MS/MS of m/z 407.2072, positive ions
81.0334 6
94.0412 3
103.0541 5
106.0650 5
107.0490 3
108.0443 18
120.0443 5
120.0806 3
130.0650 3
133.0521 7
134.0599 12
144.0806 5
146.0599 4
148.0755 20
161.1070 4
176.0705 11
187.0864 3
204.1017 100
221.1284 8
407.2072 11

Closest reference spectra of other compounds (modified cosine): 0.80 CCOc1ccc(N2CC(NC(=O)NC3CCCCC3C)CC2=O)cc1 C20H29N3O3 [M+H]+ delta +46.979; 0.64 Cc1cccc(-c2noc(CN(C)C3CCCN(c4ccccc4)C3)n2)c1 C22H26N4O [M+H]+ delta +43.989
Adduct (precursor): [M+H]+
Formulas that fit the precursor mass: C18H27ClN8O (+0.7 ppm), C15H27F5N4O3 (-1.0 ppm), C23H26N4O3 (-1.4 ppm), C21H25F3N4O (+4.6 ppm); 50 CHNOPSFCl formulas within 5 ppm
Formula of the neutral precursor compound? C23H26N4O3
Formula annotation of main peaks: 204.1017 C12H14NO2+, 176.0705 C10H10NO2+, 148.0755 C9H10NO+, 134.0599 C8H8NO+, 108.0443 C6H6NO+
What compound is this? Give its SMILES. c1cccc2c1ccn2CCNC(=O)NC1CC(=O)N(c2ccc(OCC)cc2)C1
Instrument: Orbitrap ID-X, MSn scans merged into one pseudo-MS2
Which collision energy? stepped or merged NCE 20/30/40/60
